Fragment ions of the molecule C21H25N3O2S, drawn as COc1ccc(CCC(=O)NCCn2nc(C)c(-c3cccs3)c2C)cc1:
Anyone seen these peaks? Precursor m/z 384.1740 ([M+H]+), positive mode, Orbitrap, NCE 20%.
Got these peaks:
206.1177 100 C12H16NO2+
384.1745 78 C21H26N3O2S+
121.0648 8 C8H9O+
222.1065 6 C11H16N3S+
205.0797 4 C11H13N2S+
